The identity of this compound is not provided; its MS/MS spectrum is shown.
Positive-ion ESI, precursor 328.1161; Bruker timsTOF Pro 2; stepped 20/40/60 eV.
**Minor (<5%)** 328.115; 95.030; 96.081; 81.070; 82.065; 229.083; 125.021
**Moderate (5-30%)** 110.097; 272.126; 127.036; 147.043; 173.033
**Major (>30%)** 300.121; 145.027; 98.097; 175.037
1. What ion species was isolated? [M+H-NH3]+
2. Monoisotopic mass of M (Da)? 344.1348
3. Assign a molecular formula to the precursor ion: C16H17F3NO3+
4. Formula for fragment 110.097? C7H12N+
5. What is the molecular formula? C16H19F3N2O3
6. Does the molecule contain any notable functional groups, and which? amide, benzene ring, trifluoromethyl
7. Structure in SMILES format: CN(C(=O)COc1cccc(C(F)(F)F)c1)C1(C(N)=O)CCCC1
